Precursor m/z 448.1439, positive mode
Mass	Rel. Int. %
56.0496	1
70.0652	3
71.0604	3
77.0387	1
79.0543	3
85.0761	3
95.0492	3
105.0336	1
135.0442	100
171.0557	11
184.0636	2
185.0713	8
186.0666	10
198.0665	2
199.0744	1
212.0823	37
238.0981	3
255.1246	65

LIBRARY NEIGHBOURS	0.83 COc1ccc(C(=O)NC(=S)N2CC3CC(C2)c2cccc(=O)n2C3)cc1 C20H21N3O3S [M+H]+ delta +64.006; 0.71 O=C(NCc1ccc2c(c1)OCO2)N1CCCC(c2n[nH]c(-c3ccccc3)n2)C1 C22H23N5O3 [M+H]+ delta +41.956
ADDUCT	[M+H]+
NEUTRAL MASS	447.1365
FORMULA	C23H21N5O3S
FRAGMENTS	255.1246 C14H15N4O+; 212.0823 C12H10N3O+; 135.0442 C8H7O2+
CLASS	Diazinanes / Piperazines
NAME	Amuvatinib
SMILES	S=C(NCc1ccc2c(c1)OCO2)N1CCN(c2ncnc3c2oc2ccccc23)CC1
INSTRUMENT	Orbitrap ID-X
COLLISION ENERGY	60% (normalized)
